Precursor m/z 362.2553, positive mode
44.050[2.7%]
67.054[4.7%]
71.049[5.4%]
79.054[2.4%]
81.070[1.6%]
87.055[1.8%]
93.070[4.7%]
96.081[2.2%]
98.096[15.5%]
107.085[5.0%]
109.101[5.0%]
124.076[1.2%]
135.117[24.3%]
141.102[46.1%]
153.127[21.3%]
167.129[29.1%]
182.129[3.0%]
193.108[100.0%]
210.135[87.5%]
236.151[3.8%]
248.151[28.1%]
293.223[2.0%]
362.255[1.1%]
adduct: [M+H]+
formula: C19H31N5O2
precursor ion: C19H32N5O2+
fragments: 248.151 C12H18N5O+; 210.135 C9H16N5O+; 193.108 C9H13N4O+; 167.129 C8H15N4+; 141.102 C7H13N2O+
smiles: O=C(NC1CCOC2(CCCCC2)C1)N1CCCC(Cn2ccnn2)C1
instrument: Orbitrap ID-X
collision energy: 30% (normalized)
